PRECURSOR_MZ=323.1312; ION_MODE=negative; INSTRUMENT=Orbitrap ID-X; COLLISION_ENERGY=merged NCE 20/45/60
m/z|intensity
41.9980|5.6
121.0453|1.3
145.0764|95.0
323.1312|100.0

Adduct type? [M-H]-. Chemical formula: C18H17FN4O. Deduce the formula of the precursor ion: C18H16FN4O-. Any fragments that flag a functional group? 41.9980 = cyanate. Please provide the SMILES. Cc1cccc(Nc2nc(=O)c(Cc3ccc(F)cc3)n[nH]2)c1C.
